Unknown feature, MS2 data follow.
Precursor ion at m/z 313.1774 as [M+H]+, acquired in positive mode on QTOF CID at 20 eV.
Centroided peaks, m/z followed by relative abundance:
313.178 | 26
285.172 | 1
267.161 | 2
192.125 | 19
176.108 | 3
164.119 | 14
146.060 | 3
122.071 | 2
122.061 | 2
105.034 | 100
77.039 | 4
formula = C16H20N6O
smiles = CC(C)C(NC(=O)c1ccccc1)c1nnn(CCCC#N)n1
name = N-{1-[2-(3-cyanopropyl)-2H-1,2,3,4-tetrazol-5-yl]-2-methylpropyl}benzamide
